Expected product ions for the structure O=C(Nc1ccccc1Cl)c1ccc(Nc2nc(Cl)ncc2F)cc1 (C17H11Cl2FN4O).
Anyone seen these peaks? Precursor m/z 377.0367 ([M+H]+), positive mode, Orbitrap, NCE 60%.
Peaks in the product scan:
strong (>30%): 187.0540 222.0229 250.0178
medium (5-30%): 126.0103 161.0510 186.0461 188.0618 214.0415 224.0386
weak (<5%): 98.9995 134.0398 168.0557
